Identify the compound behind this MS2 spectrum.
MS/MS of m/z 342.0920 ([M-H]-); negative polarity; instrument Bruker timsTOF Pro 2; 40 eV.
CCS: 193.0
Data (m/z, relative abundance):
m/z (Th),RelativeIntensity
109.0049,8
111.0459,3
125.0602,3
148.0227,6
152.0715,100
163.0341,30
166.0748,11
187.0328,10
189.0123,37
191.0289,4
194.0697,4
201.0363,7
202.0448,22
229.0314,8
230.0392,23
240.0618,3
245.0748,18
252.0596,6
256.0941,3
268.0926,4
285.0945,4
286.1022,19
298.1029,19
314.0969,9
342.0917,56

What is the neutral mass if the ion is [M-H]-? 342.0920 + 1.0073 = 343.0993 Da.
Formula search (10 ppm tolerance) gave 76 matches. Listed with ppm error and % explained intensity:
C17H17N3O3S +0.6 ppm, 100%
C14H18FN3O4S -2.7 ppm, 96%
C11H18N7O2PS +3.6 ppm, 100%
C10H20ClFN5O3P +4.8 ppm, 97%
C13H16F2N5O2P -4.9 ppm, 100%
Result: C17H17N3O3S (+0.6 ppm, RDBE 11). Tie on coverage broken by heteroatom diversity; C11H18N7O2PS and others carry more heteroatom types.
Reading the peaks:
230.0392 C11H8N3OS-, loss of C6H8O2
202.0448 C10H8N3S-, loss of C7H8O3
189.0123 C9H5N2OS-, loss of C8H11NO2
163.0341 C8H7N2S-, loss of C9H9NO3
152.0715 C8H10NO2-, loss of C9H6N2OS
On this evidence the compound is N-(2-methyl-1,3-benzothiazol-6-yl)-2-(oxan-4-yl)-1,3-oxazole-4-carboxamide (C17H17N3O3S), SMILES Cc1nc2ccc(NC(=O)c3coc(C4CCOCC4)n3)cc2s1.
